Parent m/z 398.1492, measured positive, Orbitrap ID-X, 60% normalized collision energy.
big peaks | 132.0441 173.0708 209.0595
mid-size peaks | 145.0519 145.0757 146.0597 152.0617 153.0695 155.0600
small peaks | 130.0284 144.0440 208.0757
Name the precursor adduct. [M+H]+. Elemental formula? C24H19N3O3. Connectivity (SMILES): Cn1nc(CNC(=O)c2ccccc2C(=O)c2ccccc2)c2ccccc2c1=O.
